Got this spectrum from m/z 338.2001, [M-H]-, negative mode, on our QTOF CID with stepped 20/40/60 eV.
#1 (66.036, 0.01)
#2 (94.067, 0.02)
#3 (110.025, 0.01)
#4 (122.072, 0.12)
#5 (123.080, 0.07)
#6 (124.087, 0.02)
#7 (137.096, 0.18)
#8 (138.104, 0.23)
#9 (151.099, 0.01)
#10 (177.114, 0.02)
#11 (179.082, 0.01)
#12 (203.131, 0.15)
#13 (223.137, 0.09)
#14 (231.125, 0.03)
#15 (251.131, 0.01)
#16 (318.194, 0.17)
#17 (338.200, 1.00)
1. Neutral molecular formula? C16H26FN5O2
2. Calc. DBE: 6
3. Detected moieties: amide, tertiary amine, morpholine, pyrrolidine
4. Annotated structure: CC(C)(C)c1nc(CN2CC(F)CC2C(=O)N2CCOCC2)n[nH]1
5. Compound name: 4-[(2S,4R)-1-[(5-tert-butyl-1H-1,2,4-triazol-3-yl)methyl]-4-fluoropyrrolidine-2-carbonyl]morpholine
